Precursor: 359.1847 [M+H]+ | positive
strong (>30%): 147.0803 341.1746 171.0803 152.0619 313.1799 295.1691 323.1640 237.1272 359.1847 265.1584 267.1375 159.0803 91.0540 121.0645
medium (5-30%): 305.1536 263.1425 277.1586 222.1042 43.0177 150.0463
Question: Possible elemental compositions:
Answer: C13H30N2O7S (+0.1 ppm), C21H26O5 (-1.7 ppm), C10H28ClN8O2P (+3.6 ppm), C22H30S2 (-4.1 ppm); 30 CHNOPSFCl formulas within 5 ppm
Question: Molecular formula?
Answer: C21H26O5
Question: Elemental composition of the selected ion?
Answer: C21H27O5+
Question: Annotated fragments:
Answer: 341.1746 C21H25O4+; 313.1799 C20H25O3+; 171.0803 C12H11O+; 152.0619 C12H8+; 147.0803 C10H11O+
Question: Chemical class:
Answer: Hydroxysteroids
Question: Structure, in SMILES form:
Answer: CC12C=CC(=O)C=C1CCC1C2C(=O)CC2(C)C1CCC2(O)C(=O)CO
Question: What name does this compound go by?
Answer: prednisone
Question: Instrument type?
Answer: Orbitrap ID-X, MSn scans merged into one pseudo-MS2
Question: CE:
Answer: NCE 15/20/40/60 merged
